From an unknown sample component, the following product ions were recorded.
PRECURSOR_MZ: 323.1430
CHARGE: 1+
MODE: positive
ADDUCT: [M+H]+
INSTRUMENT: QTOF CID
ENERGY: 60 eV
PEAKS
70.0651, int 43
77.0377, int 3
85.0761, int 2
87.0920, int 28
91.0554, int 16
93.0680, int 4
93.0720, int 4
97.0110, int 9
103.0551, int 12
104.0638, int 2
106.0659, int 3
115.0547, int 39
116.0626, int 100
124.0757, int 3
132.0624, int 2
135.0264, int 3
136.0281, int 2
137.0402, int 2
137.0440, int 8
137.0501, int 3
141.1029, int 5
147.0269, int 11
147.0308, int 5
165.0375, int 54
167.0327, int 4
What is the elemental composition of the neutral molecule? C16H22N2O3S. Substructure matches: amide; sulfone; primary amine; benzene ring; pyrrolidine. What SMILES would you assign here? NC1CCN(C(=O)CCS(=O)(=O)c2ccc3c(c2)CCC3)C1.
